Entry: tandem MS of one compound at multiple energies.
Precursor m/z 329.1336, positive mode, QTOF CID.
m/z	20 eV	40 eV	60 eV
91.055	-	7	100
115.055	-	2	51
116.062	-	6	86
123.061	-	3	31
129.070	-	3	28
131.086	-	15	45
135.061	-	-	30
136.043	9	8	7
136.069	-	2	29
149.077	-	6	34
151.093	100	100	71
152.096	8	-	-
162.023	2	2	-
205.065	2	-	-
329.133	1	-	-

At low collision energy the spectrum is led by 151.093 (C10H12F+); at high energy, 91.055 (C7H7+) takes over.
{"adduct": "[M+H]+", "fragments": "151.093 C10H12F+; 149.077 C10H10F+; 136.069 C9H9F+; 135.061 C9H8F+; 131.086 C10H11+; 129.070 C10H9+; 123.061 C8H8F+; 116.062 C9H8+", "formula": "C15H21FN2O3S", "smiles": "Cc1cc(C(C)NC(=O)N2CCS(=O)(=O)CC2)cc(C)c1F"}
